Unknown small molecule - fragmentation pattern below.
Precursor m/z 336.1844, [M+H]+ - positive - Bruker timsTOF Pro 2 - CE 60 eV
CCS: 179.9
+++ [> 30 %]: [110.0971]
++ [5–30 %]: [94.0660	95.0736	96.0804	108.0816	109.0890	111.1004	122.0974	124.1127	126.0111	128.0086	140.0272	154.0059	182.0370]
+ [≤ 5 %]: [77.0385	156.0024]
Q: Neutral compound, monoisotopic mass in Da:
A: 335.1764
Q: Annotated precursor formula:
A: C18H27ClN3O+
Q: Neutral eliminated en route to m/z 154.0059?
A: C11H22N2
Q: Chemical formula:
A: C18H26ClN3O
Q: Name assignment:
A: 3-{3a,5,6a-trimethyl-octahydropyrrolo[3,4-c]pyrrol-2-yl}-N-(4-chlorophenyl)propanamide
Q: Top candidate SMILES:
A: CN1CC2(C)CN(CCC(=O)Nc3ccc(Cl)cc3)CC2(C)C1
